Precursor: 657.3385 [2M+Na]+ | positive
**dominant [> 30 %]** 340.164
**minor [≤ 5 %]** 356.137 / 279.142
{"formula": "C17H23N3O3", "fragments": "340.164 C17H23N3NaO3+", "instrument": "Bruker timsTOF Pro 2", "collision_energy": "20/40/60 eV combined", "ccs": "250.9"}
